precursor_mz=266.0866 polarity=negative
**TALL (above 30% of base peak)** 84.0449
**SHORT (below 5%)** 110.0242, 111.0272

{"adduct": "[M-H]-", "candidate_formulas": "C11H11F2N5O (+2.7 ppm), C13H17NO3S (+3.6 ppm), C11H19F2NS2 (+4.4 ppm), C9H17NO8 (-5.8 ppm), C12H20Cl2FN (-6.8 ppm); 18 CHNOPSFCl formulas within 10 ppm", "formula": "C13H17NO3S", "precursor_ion": "C13H16NO3S-", "fragments": "84.0449 C4H6NO-", "groups": "carboxylic acid, amide, thiophene", "smiles": "O=C(O)C1CC1C(=O)NC(C)c1cc(C)sc1C", "instrument": "Bruker timsTOF Pro 2", "collision_energy": "60 eV", "ccs": "177.2"}
